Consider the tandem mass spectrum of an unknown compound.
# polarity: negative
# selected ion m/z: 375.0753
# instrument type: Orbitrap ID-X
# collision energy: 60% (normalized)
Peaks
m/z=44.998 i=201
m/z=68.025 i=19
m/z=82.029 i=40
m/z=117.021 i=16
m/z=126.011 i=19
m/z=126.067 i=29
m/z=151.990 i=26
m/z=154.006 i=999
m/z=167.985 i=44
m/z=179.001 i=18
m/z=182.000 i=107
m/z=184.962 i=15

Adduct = [M+HCOO]-
Formula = C17H15ClN2O3
Smiles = CC(NC(=O)Cn1c(=O)oc2ccc(Cl)cc21)c1ccccc1
